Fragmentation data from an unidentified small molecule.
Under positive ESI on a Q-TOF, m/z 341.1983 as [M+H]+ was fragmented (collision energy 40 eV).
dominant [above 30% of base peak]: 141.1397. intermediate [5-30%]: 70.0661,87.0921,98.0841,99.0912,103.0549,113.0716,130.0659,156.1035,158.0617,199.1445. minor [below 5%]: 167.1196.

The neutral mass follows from [M+H]+ as 341.1983 - 1.0073 = 340.1910 Da.
Note: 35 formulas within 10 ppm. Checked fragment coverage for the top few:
C16H25FN4O3 -0.1 ppm, 92%
C17H29N2O3P -1.6 ppm, 85%
C18H29ClN2O2 -2.2 ppm, 87%
C19H24N4O2 +3.2 ppm, 92%
C12H21FN10O +7.8 ppm, 90%
Candidate C19H24N4O2 preferred (+3.2 ppm, RDBE 10); candidates such as C16H25FN4O3 achieve the same coverage only with more heteroatom kinds.
Main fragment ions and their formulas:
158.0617 C10H8NO+, loss of C9H17N3O
141.1397 C8H17N2+, loss of C11H8N2O2
130.0659 C9H8N+, loss of C10H17N3O2
113.0716 C5H9N2O+, loss of C14H16N2O
99.0912 C5H11N2+, loss of C14H14N2O2
98.0841 C5H10N2+, loss of C14H15N2O2
87.0921 C4H11N2+, loss of C15H14N2O2
Bond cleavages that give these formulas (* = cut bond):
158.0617 *Cc1coc(-c2ccccc2)n1
141.1397 *N1CCN(CC2CC2)CC1
113.0716 *C(=O)N1CCN(*)CC1
99.0912 *CN1CCN(*)CC1
The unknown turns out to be 4-(cyclopropylmethyl)-N-[(2-phenyl-1,3-oxazol-4-yl)methyl]piperazine-1-carboxamide; its formula is C19H24N4O2 and its SMILES is O=C(NCc1coc(-c2ccccc2)n1)N1CCN(CC2CC2)CC1.
